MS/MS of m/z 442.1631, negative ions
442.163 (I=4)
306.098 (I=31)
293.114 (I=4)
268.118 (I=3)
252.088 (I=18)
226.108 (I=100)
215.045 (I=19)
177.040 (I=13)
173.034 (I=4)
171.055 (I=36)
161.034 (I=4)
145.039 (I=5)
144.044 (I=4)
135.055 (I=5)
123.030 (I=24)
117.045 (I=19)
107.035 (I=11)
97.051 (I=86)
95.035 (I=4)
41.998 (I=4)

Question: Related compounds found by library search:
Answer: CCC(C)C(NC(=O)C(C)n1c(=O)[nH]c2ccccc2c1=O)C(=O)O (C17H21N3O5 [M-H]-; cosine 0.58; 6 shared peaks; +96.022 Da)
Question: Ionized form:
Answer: [M-H]-
Question: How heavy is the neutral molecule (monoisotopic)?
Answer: 443.1706
Question: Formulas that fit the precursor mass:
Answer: C23H21N7O3 (-0.5 ppm), C16H27ClN9O2P (-2.3 ppm), C18H24F3N7OS (-2.6 ppm), C17H32Cl2FN5OS (+3.4 ppm); 90 CHNOPSFCl formulas within 5 ppm
Question: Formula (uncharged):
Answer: C23H21N7O3
Question: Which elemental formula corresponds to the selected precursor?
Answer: C23H20N7O3-
Question: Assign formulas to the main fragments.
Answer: 306.098 C16H12N5O2-; 252.088 C13H10N5O-; 215.045 C11H7N2O3-; 145.039 C6H3N5-; 135.055 C5H5N5-
Question: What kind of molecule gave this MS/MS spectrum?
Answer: Benzodiazepines
Question: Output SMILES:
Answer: O=C(CC1NC(=O)c2ccccc2NC1=O)Nc1n[nH]c(CCc2c[nH]c3ccccc23)n1
Question: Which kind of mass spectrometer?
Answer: Orbitrap ID-X
Question: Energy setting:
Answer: merged NCE 20/30/60
